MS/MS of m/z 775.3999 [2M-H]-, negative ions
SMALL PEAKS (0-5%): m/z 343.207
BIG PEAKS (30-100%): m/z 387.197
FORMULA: C18H32N2O5S
INSTRUMENT: Bruker timsTOF Pro 2
COLLISION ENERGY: 40 eV
CCS: 279.3
